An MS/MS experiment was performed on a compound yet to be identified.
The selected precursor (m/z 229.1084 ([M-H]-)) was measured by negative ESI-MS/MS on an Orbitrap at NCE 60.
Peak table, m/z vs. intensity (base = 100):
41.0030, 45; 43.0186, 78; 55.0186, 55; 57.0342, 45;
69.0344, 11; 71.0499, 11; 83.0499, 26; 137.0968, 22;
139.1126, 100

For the [M-H]- case the neutral comes to 229.1084 + 1.0073 = 230.1157 Da.
Searched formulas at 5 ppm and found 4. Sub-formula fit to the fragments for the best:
C7H14F4N4 +0.9 ppm, 0%
C11H18O5 +1.1 ppm, 100%
C12H22S2 -2.7 ppm, 0%
C12H14N4O -4.7 ppm, 75%
Peak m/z 139.1126 is consistent with C9H15O-, a subformula of C11H18O5 but not of C12H14N4O.
Most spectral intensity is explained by C11H18O5; it sits at +1.1 ppm with RDBE 3.
How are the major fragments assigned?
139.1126 C9H15O-, loss of C2H2O4
137.0968 C9H13O-, loss of C2H4O4
83.0499 C5H7O-, loss of C6H10O4
57.0342 C3H5O-, loss of C8H12O4
55.0186 C3H3O-, loss of C8H14O4
43.0186 C2H3O-, loss of C9H14O4
41.0030 C2HO-, loss of C9H16O4
Annotation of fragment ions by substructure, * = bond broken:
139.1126 *C(=C)C(*)CCCCCCO
137.0968 *C(=C)C(*)CCCCCCO
57.0342 *CCCO
55.0186 *C(=C)C(*)=O
Match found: C11H18O5 / C=C(C(=O)O)C(CCCCCCO)C(=O)O
